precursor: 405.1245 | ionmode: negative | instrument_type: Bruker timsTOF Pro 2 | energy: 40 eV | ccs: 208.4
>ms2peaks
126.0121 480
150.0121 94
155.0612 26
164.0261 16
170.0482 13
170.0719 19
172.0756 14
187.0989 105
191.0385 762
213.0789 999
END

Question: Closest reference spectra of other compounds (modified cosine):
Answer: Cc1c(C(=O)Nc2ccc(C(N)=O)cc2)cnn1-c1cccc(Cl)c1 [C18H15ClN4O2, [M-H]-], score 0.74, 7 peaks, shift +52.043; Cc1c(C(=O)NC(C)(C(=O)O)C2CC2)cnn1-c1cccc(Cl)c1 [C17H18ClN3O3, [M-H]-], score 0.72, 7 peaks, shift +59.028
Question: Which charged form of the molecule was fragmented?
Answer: [M-H]-
Question: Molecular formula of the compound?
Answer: C21H19ClN6O
Question: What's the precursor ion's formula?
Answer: C21H18ClN6O-
Question: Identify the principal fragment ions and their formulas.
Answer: 213.0789 C11H9N4O-, 191.0385 C10H8ClN2-, 187.0989 C10H11N4-
Question: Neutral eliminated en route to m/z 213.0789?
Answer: C10H9ClN2
Question: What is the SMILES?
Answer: Cc1nc(-c2ccc(C)c(NC(=O)c3cnn(-c4cccc(Cl)c4)c3C)c2)n[nH]1
Question: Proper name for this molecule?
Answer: 1-(3-chlorophenyl)-5-methyl-N-[2-methyl-5-(5-methyl-1H-1,2,4-triazol-3-yl)phenyl]-1H-pyrazole-4-carboxamide
